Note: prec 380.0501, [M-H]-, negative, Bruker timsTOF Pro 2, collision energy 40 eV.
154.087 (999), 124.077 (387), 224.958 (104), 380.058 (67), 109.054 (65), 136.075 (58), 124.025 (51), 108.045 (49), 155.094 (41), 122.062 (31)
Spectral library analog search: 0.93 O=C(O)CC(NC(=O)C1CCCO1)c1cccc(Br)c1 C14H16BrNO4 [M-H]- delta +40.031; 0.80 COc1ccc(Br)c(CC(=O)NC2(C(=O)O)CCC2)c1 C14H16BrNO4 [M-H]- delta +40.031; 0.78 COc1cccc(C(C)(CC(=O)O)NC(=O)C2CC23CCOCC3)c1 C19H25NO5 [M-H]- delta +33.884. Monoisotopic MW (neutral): 381.0576. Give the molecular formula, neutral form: C17H20BrNO4. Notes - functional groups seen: carboxylic acid; amide; benzene ring; aryl bromide. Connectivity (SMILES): O=C(NC(CC(=O)O)c1ccc(Br)cc1)C1CC12CCOCC2.
